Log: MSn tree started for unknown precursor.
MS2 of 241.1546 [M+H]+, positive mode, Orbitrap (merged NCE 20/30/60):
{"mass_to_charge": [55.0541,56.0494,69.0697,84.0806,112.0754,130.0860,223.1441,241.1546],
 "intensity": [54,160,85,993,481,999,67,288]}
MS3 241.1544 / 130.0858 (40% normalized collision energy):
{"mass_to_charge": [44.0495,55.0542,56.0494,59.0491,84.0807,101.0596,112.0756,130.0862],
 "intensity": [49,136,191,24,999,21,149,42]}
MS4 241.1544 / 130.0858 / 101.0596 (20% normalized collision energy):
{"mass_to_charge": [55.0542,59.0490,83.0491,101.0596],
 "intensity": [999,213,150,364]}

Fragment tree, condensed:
C12H21N2O3+, minus C6H9NO gives C6H12NO2+, minus CH3N gives C5H9O2+
Formula	C12H20N2O3
Smiles	O=C(O)C1CCCN(C(=O)NC2CCCC2)C1
